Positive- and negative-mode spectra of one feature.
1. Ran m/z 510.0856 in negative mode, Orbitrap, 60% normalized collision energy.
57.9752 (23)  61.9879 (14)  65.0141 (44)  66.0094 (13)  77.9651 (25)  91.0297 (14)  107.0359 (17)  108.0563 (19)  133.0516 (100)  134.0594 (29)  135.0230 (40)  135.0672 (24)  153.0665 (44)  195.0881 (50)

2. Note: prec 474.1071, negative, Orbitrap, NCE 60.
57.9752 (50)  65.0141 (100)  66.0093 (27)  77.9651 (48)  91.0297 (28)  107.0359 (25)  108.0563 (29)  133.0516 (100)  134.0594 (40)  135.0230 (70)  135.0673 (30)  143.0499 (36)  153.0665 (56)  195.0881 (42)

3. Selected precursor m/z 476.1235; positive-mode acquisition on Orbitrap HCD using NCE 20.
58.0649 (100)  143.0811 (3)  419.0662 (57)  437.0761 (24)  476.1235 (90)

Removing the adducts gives 475.1162 from 510.0856 as [M+Cl]-; 475.1144 from 474.1071 as [M-H]-; 475.1162 from 476.1235 as [M+H]+.
Anyone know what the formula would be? C18H23F2N5O4S2
Annotated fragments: from the [M+H]+ precursor, 419.0662 C15H17F2N4O4S2+, 58.0649 C3H8N+
To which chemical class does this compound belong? Aryl thioethers
Structure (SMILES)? CC(Nc1cc(NS(=O)(=O)N2CCC2)nc(SCc2cccc(F)c2F)n1)C(O)CO
